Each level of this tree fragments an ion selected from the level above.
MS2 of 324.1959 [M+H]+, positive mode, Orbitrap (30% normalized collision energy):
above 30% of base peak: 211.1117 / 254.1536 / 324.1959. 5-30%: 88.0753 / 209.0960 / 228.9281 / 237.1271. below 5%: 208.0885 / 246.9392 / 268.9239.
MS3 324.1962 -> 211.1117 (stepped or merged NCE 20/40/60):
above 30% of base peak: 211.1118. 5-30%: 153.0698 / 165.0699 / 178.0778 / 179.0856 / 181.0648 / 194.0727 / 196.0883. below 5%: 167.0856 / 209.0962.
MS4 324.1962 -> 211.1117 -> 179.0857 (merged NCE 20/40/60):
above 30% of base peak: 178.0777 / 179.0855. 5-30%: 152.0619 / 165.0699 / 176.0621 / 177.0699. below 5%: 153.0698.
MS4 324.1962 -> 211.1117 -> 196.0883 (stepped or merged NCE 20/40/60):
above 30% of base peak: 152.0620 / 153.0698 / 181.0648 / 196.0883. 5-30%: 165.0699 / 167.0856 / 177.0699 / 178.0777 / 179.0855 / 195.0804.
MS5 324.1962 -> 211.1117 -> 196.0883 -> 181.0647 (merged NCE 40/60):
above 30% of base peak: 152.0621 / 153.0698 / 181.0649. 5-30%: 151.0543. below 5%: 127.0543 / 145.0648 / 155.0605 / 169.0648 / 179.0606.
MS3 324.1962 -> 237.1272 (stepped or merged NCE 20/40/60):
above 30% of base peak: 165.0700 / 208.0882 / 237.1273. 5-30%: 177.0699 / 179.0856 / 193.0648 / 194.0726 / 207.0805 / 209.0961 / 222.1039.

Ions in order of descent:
C21H26NO2+ -(C6H11NO)-> C15H15O+ -(CH4O)-> C14H11+
C21H26NO2+ -(C6H11NO)-> C15H15O+ -(CH3)-> C14H12O+ -(CH3)-> C13H9O+
C21H26NO2+ -(C4H9NO)-> C17H17O+
Question: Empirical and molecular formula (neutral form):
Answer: C21H25NO2
Question: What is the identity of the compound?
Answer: 1-[5-(4-METHOXYPHENYL)-1-METHYL-1,2,3,4-TETRAHYDROISOQUINOLIN-2-YL]BUTAN-1-ONE
Question: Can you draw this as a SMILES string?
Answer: CCCC(=O)N1CCc2c(-c3ccc(OC)cc3)cccc2C1C
